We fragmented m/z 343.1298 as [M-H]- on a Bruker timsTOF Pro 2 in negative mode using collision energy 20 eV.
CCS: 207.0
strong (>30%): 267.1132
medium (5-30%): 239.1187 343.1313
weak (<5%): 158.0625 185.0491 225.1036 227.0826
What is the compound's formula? C18H20N2O5. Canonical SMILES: COCC1(C(=O)O)CCCN1C(=O)c1nc(C)oc1-c1ccccc1.
